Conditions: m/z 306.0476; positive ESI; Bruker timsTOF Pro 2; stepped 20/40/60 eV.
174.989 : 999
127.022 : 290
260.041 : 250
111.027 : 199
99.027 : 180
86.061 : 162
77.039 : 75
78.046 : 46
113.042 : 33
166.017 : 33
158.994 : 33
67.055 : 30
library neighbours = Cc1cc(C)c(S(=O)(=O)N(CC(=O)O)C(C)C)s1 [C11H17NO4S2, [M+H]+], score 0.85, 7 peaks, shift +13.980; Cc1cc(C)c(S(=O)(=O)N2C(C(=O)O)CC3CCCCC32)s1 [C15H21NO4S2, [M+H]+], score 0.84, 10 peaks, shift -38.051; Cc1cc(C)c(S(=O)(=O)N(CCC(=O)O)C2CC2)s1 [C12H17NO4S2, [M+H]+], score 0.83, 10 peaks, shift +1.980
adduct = [M+H]+
candidate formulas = C12H11N5OS2 (-0.6 ppm), C11H15NO5S2 (+3.8 ppm), C7H13ClFN3O7 (-7.5 ppm); 60 CHNOPSFCl formulas within 10 ppm
formula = C11H15NO5S2
fragments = 260.041 C10H14NO3S2+; 174.989 C6H7O2S2+; 166.017 C4H8NO4S+; 158.994 C6H7OS2+; 113.042 C6H9S+; 111.027 C6H7S+; 99.027 C5H7S+; 86.061 C4H8NO+
groups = carboxylic acid, sulfonamide, morpholine, thiophene
smiles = Cc1cc(C)c(S(=O)(=O)N2CCOC(C(=O)O)C2)s1
